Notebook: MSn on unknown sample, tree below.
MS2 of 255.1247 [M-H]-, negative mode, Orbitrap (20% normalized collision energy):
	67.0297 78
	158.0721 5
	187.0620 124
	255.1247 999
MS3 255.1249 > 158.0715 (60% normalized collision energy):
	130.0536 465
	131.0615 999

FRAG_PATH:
C14H15N4O- -(C5H7NO)-> C9H8N3-
{"formula": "C14H16N4O", "smiles": "O=C(Nc1ccncc1)c1ccnn1C1CCCC1"}
